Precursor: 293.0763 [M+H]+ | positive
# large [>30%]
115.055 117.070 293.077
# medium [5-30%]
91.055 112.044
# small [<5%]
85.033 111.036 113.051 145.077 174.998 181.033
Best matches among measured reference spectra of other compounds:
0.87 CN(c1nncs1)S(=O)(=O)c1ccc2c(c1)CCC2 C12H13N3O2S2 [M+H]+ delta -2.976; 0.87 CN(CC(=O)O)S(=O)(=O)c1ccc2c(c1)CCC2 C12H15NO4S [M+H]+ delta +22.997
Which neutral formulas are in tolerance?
C22H9F (+0.7 ppm), C14H13FN2O2S (+2.9 ppm), C9H19F2O4PS (-6.7 ppm); 55 CHNOPSFCl formulas within 10 ppm
Proposed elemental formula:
C14H13FN2O2S
Precursor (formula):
C14H14FN2O2S+
Note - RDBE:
9
Substructure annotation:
sulfonamide; benzene ring; pyridine; aryl fluoride
Library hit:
N-(3-fluoropyridin-4-yl)-2,3-dihydro-1H-indene-5-sulfonamide
Suggested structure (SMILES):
O=S(=O)(Nc1ccncc1F)c1ccc2c(c1)CCC2
MS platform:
Bruker timsTOF Pro 2
Energy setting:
20/40/60 eV combined
Collision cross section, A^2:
169.4
